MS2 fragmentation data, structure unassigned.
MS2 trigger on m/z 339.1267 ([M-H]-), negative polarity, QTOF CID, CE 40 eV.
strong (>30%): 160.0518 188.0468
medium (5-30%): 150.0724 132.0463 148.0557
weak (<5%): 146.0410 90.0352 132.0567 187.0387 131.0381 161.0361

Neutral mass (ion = [M-H]-): 339.1267 + 1.0073 = 340.1340 Da.
Mass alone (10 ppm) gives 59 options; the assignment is C18H17FN4O2, error +1.2 ppm, RDBE 12.
Fragment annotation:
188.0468 C9H6N3O2-, loss of C9H10FN
160.0518 C8H6N3O-, loss of C10H10FNO
150.0724 C9H9FN-, loss of C9H7N3O2
148.0557 C9H7FN-, loss of C9H9N3O2
146.0410 C9H5FN-, loss of C9H11N3O2
132.0567 C7H6N3-, loss of C11H10FNO2
90.0352 C6H4N-, loss of C12H12FN3O2
Cleavage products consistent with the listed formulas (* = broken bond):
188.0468 *C(=O)Cc1c(C)[nH]c2ccnn2c1=O
160.0518 *Cc1c(C)[nH]c2ccnn2c1=O
150.0724 *N1CCCc2ccc(F)cc21
148.0557 *N1CCCc2ccc(F)cc21
All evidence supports C18H17FN4O2 with the connectivity Cc1[nH]c2ccnn2c(=O)c1CC(=O)N1CCCc2ccc(F)cc21.
